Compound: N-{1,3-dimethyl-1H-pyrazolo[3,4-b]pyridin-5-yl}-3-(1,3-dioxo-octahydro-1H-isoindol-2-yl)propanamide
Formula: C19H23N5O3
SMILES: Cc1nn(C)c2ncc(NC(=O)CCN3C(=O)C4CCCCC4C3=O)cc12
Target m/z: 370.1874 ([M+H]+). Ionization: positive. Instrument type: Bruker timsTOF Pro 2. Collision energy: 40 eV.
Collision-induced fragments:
Big peaks, >30%	154.087 166.087
Mid-size peaks, 5-30%	81.070 95.050 95.087 110.097 163.098 180.102 199.098 208.097 217.109
CCS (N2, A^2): 192.8
